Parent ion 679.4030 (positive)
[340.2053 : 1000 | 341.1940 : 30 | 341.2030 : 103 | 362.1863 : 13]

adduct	[2M+H]+
neutral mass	339.1980
formula	C17H29N3O2S
fragments	340.2053 C17H30N3O2S+
instrument	Bruker timsTOF Pro 2
collision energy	20 eV
ccs	265.2
